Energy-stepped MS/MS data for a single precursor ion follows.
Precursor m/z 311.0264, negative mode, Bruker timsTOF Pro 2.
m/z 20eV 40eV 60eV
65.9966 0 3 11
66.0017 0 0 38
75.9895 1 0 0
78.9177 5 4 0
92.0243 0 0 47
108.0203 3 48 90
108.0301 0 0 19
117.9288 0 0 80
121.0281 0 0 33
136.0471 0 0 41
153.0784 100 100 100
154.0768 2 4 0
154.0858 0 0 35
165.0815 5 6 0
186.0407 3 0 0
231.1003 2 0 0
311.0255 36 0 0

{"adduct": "[M-H]-", "fragments": "153.0784 C6H9N4O-, 108.0203 C4H2N3O-, 92.0243 C4H2N3-", "formula": "C10H13BrN6O", "smiles": "CN(C)C(=O)c1cn[nH]c1NCc1[nH]ncc1Br"}
